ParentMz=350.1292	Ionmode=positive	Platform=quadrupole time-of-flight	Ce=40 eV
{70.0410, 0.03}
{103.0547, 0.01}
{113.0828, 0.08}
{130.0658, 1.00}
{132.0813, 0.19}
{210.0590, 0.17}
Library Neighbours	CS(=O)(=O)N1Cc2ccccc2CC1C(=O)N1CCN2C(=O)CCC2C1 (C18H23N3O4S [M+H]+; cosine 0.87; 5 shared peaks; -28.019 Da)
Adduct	[M+H]+
Formula	C15H19N5O3S
Fragments	210.0590 C10H12NO2S+, 132.0813 C9H10N+, 130.0658 C9H8N+
Rdbe	9
Groups	amide, sulfonamide, benzene ring
Smiles	[nH]1cnnc1CN(C)C(=O)C1Cc2ccccc2CN1S(C)(=O)=O
